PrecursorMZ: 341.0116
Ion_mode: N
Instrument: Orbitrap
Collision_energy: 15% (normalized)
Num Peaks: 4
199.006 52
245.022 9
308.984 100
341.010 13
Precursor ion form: [M-H]-
What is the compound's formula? C12H11ClN4O4S
Inferred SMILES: COC(=O)c1ccccc1S(=O)(=O)NNc1ccc(Cl)nn1
